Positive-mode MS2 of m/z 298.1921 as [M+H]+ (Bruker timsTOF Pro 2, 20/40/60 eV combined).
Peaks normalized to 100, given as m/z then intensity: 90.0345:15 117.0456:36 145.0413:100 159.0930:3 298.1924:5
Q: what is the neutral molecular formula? C18H23N3O. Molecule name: N-(cyclohexylmethyl)-N-cyclopropyl-1H-indazole-4-carboxamide. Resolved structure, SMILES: O=C(c1cccc2[nH]ncc12)N(CC1CCCCC1)C1CC1.
